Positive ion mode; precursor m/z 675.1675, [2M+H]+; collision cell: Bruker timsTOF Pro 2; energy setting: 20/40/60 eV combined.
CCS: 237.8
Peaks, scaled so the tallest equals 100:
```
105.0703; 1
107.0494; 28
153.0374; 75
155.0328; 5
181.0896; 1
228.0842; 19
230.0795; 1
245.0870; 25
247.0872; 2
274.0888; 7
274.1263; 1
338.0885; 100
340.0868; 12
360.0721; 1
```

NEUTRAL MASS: 337.0806
FORMULA: C16H19NO3S2
PRECURSOR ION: C32H39N2O6S4+
SMILES: CCS(=O)(=O)c1ccccc1NCc1ccc(S(C)=O)cc1
